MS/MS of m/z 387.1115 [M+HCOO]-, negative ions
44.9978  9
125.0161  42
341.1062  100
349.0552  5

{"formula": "C19H19ClN2O2", "groups": "amide, lactam, benzene ring, aryl chloride", "smiles": "Clc1ccccc1CC(=O)Nc1ccc2c(c1)CCC(=O)N2CC", "name": "2-(2-chlorophenyl)-N-(1-ethyl-2-oxo-1,2,3,4-tetrahydroquinolin-6-yl)acetamide", "instrument": "Orbitrap ID-X", "collision_energy": "NCE 20%"}
